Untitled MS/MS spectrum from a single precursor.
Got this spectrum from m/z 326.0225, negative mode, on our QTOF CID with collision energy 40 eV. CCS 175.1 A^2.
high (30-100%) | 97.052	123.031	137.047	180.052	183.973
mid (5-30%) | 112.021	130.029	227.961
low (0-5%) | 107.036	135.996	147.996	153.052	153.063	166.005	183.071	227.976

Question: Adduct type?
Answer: [M-H]-
Question: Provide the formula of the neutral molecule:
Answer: C12H11Cl2N5O2
Question: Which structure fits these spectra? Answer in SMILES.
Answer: Cc1nc(NC(=O)CNC(=O)c2ccc(Cl)cc2Cl)n[nH]1
Question: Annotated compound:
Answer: 2-[(2,4-dichlorophenyl)formamido]-N-(5-methyl-1H-1,2,4-triazol-3-yl)acetamide
